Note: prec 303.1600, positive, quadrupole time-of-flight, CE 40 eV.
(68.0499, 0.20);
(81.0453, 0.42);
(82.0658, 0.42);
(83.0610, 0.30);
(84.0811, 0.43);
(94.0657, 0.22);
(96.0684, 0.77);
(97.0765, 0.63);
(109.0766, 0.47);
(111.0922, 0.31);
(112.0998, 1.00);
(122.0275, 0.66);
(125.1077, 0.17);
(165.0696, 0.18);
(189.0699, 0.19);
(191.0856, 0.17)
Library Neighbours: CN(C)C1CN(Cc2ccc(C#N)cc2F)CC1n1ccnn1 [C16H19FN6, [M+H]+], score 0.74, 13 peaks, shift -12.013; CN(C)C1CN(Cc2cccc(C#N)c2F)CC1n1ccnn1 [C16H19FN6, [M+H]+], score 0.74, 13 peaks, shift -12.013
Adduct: [M+H]+
Formula: C11H22N6O2S
Smiles: CN(C)C1CN(CCNS(C)(=O)=O)CC1n1ccnn1
